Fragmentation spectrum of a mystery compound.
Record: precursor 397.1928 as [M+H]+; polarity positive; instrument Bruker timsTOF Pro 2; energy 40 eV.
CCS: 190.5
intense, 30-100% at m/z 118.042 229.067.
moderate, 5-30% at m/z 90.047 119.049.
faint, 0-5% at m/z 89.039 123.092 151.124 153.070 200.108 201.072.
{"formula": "C23H25FN2O3", "smiles": "O=C(c1cccc(COc2cccc(F)c2)c1)N1CCC(N2CCCC2=O)CC1", "name": "1-(1-{3-[(3-fluorophenoxy)methyl]benzoyl}piperidin-4-yl)pyrrolidin-2-one"}
